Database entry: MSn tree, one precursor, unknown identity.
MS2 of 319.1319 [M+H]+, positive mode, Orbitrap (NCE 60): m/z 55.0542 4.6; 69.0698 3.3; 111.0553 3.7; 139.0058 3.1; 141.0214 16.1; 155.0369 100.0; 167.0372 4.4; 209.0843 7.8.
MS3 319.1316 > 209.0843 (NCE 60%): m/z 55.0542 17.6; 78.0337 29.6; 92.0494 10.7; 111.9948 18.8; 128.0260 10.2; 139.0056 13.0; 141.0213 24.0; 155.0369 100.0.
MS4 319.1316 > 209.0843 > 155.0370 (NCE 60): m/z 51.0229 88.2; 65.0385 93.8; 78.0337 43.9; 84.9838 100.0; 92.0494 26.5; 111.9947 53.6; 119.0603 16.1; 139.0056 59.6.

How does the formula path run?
C16H20ClN4O+ -(C5H6N2O)-> C11H14ClN2+ -(C4H6)-> C7H8ClN2+
1. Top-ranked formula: C16H19ClN4O
2. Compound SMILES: Cc1cnc(OCC2CCCN(c3ccncc3Cl)C2)nc1
